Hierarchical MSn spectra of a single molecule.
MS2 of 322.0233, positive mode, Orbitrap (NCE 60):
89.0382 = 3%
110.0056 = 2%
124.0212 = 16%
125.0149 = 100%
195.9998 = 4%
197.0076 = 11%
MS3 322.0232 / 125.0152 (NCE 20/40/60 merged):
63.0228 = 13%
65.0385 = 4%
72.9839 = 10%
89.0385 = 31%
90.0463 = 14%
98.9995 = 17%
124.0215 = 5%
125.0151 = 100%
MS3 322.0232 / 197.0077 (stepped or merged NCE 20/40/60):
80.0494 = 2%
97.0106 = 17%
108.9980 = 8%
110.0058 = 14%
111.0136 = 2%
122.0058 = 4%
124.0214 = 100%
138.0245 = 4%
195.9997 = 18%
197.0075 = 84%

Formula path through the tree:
C14H13ClN3S2+, minus C7H7N3S2 gives C7H6Cl+
C14H13ClN3S2+, minus C7H6Cl gives C7H7N3S2+
1. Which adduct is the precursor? [M+H]+
2. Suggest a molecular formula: C14H12ClN3S2
3. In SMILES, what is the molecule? Cn1c(SCc2ccccc2Cl)nnc1-c1cccs1
